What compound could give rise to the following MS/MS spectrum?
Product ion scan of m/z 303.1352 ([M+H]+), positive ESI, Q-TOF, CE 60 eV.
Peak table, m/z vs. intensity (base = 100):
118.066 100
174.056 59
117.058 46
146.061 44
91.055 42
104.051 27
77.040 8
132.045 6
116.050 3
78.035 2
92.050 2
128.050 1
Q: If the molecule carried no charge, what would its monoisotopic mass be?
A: 302.1267
Q: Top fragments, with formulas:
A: 174.056 C10H8NO2+; 146.061 C9H8NO+; 132.045 C8H6NO+; 118.066 C8H8N+; 117.058 C8H7N+; 104.051 C7H6N+; 91.055 C7H7+; 77.040 C6H5+
Q: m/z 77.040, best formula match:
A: C6H5+
Q: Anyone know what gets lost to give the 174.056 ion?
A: C6H11NO2
Q: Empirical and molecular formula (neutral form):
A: C16H18N2O4
Q: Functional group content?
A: carboxylic acid; amide; lactam; benzene ring; pyrrolidine
Q: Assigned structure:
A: CC1(C(=O)O)CCN(C(=O)c2ccc3c(c2)CCC(=O)N3)C1
Q: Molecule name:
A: 3-methyl-1-(2-oxo-1,2,3,4-tetrahydroquinoline-6-carbonyl)pyrrolidine-3-carboxylic acid
